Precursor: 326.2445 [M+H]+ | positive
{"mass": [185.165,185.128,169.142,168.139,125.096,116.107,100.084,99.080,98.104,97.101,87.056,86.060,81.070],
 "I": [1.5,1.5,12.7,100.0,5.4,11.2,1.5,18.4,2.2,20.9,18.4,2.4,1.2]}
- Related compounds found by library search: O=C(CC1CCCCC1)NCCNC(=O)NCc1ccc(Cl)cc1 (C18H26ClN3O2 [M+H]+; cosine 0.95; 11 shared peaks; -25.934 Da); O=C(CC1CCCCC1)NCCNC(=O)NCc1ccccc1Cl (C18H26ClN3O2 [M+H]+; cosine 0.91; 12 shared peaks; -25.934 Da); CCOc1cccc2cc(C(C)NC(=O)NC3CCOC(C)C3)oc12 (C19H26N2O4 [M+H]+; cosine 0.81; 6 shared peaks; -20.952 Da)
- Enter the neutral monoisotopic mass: 325.2365
- Candidate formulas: C10H31N9OS (0.0 ppm), C17H31N3O3 (+2.1 ppm), C12H32ClN7O (+4.7 ppm), C17H31F4N (-6.3 ppm), C10H28FN9O2 (+6.8 ppm); 12 CHNOPSFCl formulas within 10 ppm
- Molecular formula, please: C17H31N3O3
- What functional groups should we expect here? amide, urea
- Structural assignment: CC(NC(=O)NCCNC(=O)CC1CCCCC1)C1CCCO1
- Instrument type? Bruker timsTOF Pro 2
- Energy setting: 40 eV
- Collision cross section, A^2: 185.4
